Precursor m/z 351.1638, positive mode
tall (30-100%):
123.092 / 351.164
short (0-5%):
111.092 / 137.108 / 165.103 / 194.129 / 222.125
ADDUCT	[M+H]+
NEUTRAL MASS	350.1554
FORMULA	C17H20F2N4O2
GROUPS	amide, benzene ring, pyrazole, aryl fluoride
SMILES	Cc1nn(C)c(C)c1CCC(=O)NCC(=O)Nc1ccc(F)c(F)c1
INSTRUMENT	Bruker timsTOF Pro 2
COLLISION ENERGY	stepped 20/40/60 eV
CCS	172.3
